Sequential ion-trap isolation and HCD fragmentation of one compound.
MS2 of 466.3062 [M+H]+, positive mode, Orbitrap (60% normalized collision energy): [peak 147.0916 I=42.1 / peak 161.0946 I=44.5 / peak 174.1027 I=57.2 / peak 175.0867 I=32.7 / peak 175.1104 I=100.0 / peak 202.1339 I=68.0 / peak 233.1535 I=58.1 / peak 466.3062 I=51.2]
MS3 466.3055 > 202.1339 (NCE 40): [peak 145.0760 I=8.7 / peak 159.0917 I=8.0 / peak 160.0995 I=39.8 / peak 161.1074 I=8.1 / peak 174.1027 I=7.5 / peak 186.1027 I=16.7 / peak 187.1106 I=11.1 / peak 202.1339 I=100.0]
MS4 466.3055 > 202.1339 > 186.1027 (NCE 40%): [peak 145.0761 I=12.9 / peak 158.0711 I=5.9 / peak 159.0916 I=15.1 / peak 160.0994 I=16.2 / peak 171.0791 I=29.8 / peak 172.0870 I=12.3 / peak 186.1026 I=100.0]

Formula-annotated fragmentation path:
C28H40N3O3+ -(C16H24O3)-> C12H16N3+ -(CH4)-> C11H12N3+
FORMULA: C28H39N3O3
CLASS: Organic oxygen compounds > Organooxygen compounds > Carbonyl compounds
SMILES: Cc1cc2nc(NCCCO)n(CC(=O)c3cc(C(C)(C)C)c(O)c(C(C)(C)C)c3)c2cc1C
